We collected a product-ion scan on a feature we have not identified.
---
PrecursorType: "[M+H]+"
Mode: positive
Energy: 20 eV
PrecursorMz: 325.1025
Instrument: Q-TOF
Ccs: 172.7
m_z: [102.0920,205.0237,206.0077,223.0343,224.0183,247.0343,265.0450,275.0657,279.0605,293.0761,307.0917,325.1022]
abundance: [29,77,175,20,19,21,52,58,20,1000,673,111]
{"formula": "C15H17FN2O3S", "smiles": "C(O)C(CCOC)NC(=O)c1csc(-c2ccccc2F)n1", "name": "2-(2-fluorophenyl)-N-(1-hydroxy-4-methoxybutan-2-yl)-1,3-thiazole-4-carboxamide"}
